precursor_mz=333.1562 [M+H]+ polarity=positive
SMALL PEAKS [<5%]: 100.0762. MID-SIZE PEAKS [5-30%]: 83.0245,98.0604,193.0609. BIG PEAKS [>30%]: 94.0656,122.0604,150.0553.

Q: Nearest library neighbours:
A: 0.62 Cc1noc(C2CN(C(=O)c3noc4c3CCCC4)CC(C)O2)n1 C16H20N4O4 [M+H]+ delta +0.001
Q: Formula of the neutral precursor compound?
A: C16H20N4O4
Q: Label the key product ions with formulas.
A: 150.0553 C8H8NO2+; 122.0604 C7H8NO+; 98.0604 C5H8NO+; 94.0656 C6H8N+; 83.0245 C3H3N2O+
Q: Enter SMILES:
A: Cc1noc(C2C(C)OCCN2C(=O)c2oc(C3CC3)nc2C)n1
Q: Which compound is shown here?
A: (2R,3S)-4-(2-cyclopropyl-4-methyl-1,3-oxazole-5-carbonyl)-2-methyl-3-(3-methyl-1,2,4-oxadiazol-5-yl)morpholine
Q: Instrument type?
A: Bruker timsTOF Pro 2
Q: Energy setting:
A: 40 eV
Q: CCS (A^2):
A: 177.8
